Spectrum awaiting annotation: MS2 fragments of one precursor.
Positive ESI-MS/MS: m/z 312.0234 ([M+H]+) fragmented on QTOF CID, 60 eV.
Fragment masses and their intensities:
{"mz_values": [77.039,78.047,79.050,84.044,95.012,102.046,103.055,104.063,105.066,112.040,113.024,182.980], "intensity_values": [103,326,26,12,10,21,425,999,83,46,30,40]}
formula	C13H14BrNO3
name	2-{[1-(3-bromophenyl)ethyl]carbamoyl}cyclopropane-1-carboxylic acid
smiles	CC(NC(=O)C1CC1C(=O)O)c1cccc(Br)c1
